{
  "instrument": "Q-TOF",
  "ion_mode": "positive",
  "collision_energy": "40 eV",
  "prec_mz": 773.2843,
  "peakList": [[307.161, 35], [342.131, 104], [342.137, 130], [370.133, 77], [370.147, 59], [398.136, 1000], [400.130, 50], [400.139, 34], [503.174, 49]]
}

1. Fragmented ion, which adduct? [2M+Na]+
2. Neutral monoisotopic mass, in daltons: 375.1462
3. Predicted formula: C18H22ClN5O2
